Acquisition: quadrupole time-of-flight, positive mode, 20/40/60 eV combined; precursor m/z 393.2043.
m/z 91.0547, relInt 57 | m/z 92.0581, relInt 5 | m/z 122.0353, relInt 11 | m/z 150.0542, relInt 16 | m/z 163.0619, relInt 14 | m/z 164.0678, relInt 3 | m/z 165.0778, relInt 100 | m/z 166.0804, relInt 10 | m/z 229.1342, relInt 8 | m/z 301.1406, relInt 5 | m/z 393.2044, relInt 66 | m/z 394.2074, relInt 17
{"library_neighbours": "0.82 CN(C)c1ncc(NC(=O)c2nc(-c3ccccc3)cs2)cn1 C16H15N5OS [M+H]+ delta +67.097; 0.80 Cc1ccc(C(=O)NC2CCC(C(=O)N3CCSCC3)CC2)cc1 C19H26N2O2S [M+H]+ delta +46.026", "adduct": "[M+H]+", "formula": "C21H24N6O2", "fragments": "165.0778 C7H9N4O+; 150.0542 C8H8NO2+; 91.0547 C7H7+", "smiles": "CN(C)c1ncc(NC(=O)C2CCOC2c2cnn(Cc3ccccc3)c2)cn1"}
